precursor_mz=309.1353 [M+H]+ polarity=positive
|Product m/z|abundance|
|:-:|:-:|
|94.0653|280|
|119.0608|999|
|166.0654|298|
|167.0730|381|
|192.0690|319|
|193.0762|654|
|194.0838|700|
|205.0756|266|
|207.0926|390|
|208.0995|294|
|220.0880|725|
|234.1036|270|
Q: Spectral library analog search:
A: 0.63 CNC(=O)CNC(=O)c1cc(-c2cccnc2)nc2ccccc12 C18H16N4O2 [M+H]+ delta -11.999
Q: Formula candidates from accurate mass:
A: C17H16N4O2 (+2.3 ppm), C13H21FO7 (+2.9 ppm), C12H22FN2O4P (-6.8 ppm), C14H26ClO3P (-9.0 ppm), C10H21N4O5P (+10.0 ppm); 36 CHNOPSFCl formulas within 10 ppm
Q: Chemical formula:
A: C17H16N4O2
Q: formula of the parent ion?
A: C17H17N4O2+
Q: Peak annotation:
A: 234.1036 C15H12N3+; 220.0880 C14H10N3+; 119.0608 C7H7N2+; 94.0653 C6H8N+
Q: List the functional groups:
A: amide, benzene ring, pyridine, alkyne
Q: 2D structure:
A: C#Cc1cccc(NC(=O)CN(C)c2ccnc(C(N)=O)c2)c1
Q: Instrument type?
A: Bruker timsTOF Pro 2
Q: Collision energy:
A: 60 eV
Q: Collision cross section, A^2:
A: 178.2
